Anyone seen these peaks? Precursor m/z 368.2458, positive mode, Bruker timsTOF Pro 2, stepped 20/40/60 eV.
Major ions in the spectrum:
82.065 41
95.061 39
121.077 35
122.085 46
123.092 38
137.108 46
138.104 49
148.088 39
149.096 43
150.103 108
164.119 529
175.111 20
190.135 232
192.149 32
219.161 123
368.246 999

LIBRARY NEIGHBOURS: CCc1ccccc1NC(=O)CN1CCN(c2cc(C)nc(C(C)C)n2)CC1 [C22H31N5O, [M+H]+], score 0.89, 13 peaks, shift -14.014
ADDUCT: [M+H]+
NEUTRAL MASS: 367.2372
CANDIDATE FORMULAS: C20H34ClN3O (-1.4 ppm), C21H29N5O (+3.6 ppm), C16H35FN3O3P (-4.0 ppm), C15H34FN5O2S (-8.7 ppm); 22 CHNOPSFCl formulas within 10 ppm
FORMULA: C21H29N5O
FRAGMENTS: 219.161 C12H19N4+, 190.135 C11H16N3+, 164.119 C9H14N3+, 150.103 C8H12N3+, 148.088 C8H10N3+, 138.104 C7H12N3+, 122.085 C7H10N2+, 82.065 C5H8N+
SMILES: C(=O)(CN1CCN(c2ccnc(C(C)C)n2)CC1)Nc1ccccc1CC
